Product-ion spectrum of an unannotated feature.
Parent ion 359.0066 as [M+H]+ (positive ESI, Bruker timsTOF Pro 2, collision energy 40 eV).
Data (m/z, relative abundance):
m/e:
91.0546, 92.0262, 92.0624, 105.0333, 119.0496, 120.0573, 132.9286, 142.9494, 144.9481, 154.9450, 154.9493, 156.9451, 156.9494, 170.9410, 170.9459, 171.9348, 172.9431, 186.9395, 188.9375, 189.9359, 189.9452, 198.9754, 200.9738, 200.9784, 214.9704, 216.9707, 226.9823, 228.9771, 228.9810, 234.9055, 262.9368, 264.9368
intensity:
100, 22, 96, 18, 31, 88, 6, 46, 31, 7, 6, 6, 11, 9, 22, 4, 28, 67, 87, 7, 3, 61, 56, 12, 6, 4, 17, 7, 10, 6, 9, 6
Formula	C13H15BrN2O3S
Name	1-(4-bromo-3-ethoxybenzenesulfonyl)-2-ethyl-1H-imidazole
Smiles	CCOc1cc(S(=O)(=O)n2ccnc2CC)ccc1Br
